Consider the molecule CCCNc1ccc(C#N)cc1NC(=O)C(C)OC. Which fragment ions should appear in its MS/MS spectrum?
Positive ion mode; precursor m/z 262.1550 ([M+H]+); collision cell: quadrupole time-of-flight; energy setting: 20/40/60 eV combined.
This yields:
262.1555;31.5 (C14H20N3O2+), 230.1298;5.3 (C13H16N3O+), 212.1183;7.3 (C13H14N3+), 202.1345;25.9 (C12H16N3+), 190.1347;3.4 (C11H16N3+), 176.1190;100.0 (C10H14N3+), 160.0872;7.7 (C9H10N3+), 146.0712;4.7 (C8H8N3+), 144.0564;9.9 (C8H6N3+), 134.0718;6.0 (C7H8N3+), 133.0638;7.3, 118.0533;3.7 (C7H6N2+)
